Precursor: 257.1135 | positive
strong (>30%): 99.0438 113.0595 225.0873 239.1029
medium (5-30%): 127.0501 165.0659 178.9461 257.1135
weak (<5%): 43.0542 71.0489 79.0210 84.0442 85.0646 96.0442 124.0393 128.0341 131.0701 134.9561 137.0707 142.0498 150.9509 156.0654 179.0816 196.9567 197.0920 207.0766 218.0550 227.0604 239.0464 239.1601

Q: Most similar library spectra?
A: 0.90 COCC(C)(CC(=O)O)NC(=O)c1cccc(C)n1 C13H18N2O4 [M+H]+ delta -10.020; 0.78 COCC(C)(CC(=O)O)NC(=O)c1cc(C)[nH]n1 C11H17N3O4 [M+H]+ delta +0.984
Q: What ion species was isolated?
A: [M+H]+
Q: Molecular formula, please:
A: C11H16N2O5
Q: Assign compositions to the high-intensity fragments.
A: 239.1029 C11H15N2O4+; 225.0873 C10H13N2O4+; 207.0766 C10H11N2O3+; 165.0659 C8H9N2O2+; 131.0701 C6H11O3+; 127.0501 C5H7N2O2+; 113.0595 C6H9O2+; 99.0438 C5H7O2+
Q: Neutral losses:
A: H2O (water) to 239.1029, CH4O (methanol) to 225.0873
Q: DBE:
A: 5
Q: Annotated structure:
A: COCC(C)(CC(=O)O)NC(=O)c1cc(C)on1
Q: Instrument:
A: Orbitrap ID-X
Q: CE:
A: NCE 15%
